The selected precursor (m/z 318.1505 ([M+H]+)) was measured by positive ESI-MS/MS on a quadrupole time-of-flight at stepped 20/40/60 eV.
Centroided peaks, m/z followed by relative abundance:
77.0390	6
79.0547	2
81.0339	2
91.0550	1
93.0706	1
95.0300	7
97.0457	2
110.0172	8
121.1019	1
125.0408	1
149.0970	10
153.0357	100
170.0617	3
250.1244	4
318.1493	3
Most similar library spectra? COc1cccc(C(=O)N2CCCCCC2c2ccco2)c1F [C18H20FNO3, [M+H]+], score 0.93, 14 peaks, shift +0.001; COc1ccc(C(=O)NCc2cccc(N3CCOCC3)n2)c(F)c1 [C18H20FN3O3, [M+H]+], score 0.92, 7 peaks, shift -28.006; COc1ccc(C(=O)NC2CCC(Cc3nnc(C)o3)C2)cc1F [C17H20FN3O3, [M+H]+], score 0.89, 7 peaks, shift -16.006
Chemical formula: C18H20FNO3
Elemental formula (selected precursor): C18H21FNO3+
Identify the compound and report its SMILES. COc1ccc(C(=O)N2CCCCCC2c2ccco2)c(F)c1
